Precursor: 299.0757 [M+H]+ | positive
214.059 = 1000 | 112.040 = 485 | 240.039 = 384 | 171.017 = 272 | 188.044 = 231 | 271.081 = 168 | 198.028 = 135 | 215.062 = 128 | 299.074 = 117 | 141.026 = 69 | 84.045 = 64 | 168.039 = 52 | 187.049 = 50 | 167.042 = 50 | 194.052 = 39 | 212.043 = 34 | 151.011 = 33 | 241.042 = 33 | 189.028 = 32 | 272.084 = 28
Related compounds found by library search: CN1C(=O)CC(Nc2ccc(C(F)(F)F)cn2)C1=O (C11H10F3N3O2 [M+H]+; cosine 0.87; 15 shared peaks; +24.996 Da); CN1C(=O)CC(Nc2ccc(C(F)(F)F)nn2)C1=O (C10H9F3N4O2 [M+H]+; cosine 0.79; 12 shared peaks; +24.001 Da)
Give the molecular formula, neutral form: C12H9F3N4O2
Connectivity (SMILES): CN1C(=O)CC(Nc2ccc(C(F)(F)F)c(C#N)n2)C1=O
Instrument: Bruker timsTOF Pro 2
CE: 20/40/60 eV combined
CCS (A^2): 162.4
